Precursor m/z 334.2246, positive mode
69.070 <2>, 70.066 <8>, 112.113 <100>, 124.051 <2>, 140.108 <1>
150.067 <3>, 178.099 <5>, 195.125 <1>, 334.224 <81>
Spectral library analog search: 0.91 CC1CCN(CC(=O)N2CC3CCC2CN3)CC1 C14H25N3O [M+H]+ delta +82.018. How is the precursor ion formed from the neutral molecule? [M+H]+. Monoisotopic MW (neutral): 333.2165. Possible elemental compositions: C14H28FN5O3 (-0.9 ppm), C17H27N5O2 (+2.5 ppm), C17H35NOS2 (+4.0 ppm), C12H28ClN9 (+5.1 ppm), C12H27F4N5O (+6.5 ppm); 13 CHNOPSFCl formulas within 10 ppm. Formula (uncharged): C17H27N5O2. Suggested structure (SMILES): CC1CCN(CC(=O)NC2CCCN(c3ncc[nH]c3=O)C2)CC1. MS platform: Bruker timsTOF Pro 2. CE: 20/40/60 eV combined. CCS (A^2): 184.1.
